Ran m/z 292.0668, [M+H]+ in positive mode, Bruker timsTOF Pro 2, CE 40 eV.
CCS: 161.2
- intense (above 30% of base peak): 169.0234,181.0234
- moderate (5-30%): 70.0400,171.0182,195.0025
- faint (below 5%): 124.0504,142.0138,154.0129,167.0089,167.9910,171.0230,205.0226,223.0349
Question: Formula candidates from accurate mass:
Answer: C12H10FN5OS (+1.8 ppm), C8H18FNO5S2 (-5.2 ppm), C7H10F5N5S (+6.2 ppm); 46 CHNOPSFCl formulas within 10 ppm
Question: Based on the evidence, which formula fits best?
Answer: C12H10FN5OS
Question: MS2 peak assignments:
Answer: 205.0226 C10H6FN2S+; 195.0025 C8H4FN2OS+; 181.0234 C8H6FN2S+; 169.0234 C7H6FN2S+; 154.0129 C7H5FNS+; 70.0400 C2H4N3+
Question: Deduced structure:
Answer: c1ncn(CCC(=O)Nc2nc3ccc(F)cc3s2)n1
